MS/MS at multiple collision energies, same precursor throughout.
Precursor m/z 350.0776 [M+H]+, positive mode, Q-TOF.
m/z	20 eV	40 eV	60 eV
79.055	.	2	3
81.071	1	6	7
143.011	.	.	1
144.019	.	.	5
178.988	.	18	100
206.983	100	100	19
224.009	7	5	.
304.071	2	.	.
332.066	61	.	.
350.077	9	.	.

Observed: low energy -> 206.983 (C8H3ClF3O+) base peak; high energy -> 178.988 (C7H3ClF3+) base peak.
Peak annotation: 332.066 C15H14ClF3NO2+; 206.983 C8H3ClF3O+; 178.988 C7H3ClF3+. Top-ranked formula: C15H15ClF3NO3. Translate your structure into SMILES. O=C(NC1CCC(C(=O)O)CC1)c1cc(Cl)cc(C(F)(F)F)c1.
